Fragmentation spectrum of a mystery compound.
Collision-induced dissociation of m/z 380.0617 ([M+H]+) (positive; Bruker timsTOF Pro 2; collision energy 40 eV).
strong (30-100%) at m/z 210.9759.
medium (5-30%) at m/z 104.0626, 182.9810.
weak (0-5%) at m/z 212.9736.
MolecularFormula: C16H18BrN3O3. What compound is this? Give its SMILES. Cc1cc(C)c(Br)c(C(=O)N2CC(O)CC2c2nc(C)no2)c1.
